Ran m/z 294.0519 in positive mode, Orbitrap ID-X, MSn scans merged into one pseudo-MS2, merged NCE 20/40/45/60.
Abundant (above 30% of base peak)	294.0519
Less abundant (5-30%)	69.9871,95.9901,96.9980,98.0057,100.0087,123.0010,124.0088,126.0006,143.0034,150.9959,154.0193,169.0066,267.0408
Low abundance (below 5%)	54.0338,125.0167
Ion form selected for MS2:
[M+H]+
Exact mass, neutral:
293.0446
Identify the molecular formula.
C10H10F3N3O2S
In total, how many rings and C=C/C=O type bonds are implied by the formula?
6
Functional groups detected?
amide; alcohol; imidazole; thiazole; trifluoromethyl
Assigned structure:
CC(O)(CNC(=O)c1csc2cncn12)C(F)(F)F
